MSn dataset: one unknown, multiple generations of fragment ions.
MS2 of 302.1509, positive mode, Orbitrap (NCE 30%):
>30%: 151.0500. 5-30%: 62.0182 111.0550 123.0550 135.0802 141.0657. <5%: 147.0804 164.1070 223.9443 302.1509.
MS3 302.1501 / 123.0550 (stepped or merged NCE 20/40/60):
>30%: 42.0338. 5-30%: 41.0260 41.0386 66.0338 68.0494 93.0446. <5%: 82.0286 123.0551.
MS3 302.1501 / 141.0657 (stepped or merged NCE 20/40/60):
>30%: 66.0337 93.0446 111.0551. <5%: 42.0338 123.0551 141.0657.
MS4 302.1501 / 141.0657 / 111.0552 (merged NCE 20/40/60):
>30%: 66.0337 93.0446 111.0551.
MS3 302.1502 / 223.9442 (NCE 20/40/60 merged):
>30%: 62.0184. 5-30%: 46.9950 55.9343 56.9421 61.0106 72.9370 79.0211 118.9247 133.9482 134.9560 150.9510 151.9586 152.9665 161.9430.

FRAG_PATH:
C16H20N3O3+, minus C10H13NO2 gives C6H7N2O+
ADDUCT: [M+H]+
FORMULA: C16H19N3O3
SMILES: COc1ccc(CCNC(=O)Cn2cncc(C)c2=O)cc1
